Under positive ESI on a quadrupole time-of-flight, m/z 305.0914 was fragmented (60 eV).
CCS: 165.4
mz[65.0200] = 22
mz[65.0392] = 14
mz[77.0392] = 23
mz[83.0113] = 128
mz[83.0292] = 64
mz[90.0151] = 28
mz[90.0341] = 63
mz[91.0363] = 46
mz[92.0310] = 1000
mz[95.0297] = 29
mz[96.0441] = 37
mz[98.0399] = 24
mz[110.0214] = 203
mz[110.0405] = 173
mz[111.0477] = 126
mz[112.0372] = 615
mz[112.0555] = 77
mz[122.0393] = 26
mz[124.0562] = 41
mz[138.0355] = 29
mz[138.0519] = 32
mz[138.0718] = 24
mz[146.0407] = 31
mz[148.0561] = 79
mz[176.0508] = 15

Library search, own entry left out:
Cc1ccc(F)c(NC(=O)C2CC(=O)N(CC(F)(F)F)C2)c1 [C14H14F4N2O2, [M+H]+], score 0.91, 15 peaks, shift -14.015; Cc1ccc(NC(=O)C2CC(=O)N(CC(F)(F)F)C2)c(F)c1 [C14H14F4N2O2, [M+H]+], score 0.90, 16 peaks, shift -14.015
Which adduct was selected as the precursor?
[M+H]+
Possible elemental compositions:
C13H12F4N2O2 (+2.1 ppm), C12H17ClN2O5 (+5.0 ppm), C15H19ClF2S (-7.5 ppm), C9H17N6O2PS (-9.9 ppm); 61 CHNOPSFCl formulas within 10 ppm
Formula:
C13H12F4N2O2
Can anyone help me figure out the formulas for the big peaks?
112.0372 C3H5F3N+; 110.0214 C3H3F3N+; 92.0310 C3H4F2N+
functional_groups:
amide; lactam; benzene ring; trifluoromethyl; aryl fluoride
Structure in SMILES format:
FC(F)(F)CN1CC(C(=O)Nc2ccccc2F)CC1=O
